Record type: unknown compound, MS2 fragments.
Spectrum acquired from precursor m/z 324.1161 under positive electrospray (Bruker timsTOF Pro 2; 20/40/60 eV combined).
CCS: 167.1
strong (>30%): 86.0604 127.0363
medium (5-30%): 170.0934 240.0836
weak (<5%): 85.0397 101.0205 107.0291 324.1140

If [M+H]+ is correct, the neutral compound is 324.1161 - 1.0073 = 323.1088 Da.
Even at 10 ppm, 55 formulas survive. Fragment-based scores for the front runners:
C10H21N5O3S2 +0.7 ppm, 100%
C15H15F2N3O3 +2.1 ppm, 100%
C18H14FN3O2 +5.6 ppm, 100%
C8H12F3N9O2 +6.9 ppm, 100%
The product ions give C15H15F2N3O3 and C10H21N5O3S2 the same support; formula: C15H15F2N3O3 (+2.1 ppm, RDBE 9).
Explaining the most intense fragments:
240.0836 C12H12F2NO2+, loss of C3H4N2O
127.0363 C7H5F2+, loss of C8H11N3O3
86.0604 C4H8NO+, loss of C11H8F2N2O2
Verdict: 2-(2,4-difluorophenyl)-1-[3-(3-methyl-1,2,4-oxadiazol-5-yl)morpholin-4-yl]ethan-1-one, formula C15H15F2N3O3, SMILES Cc1noc(C2COCCN2C(=O)Cc2ccc(F)cc2F)n1.
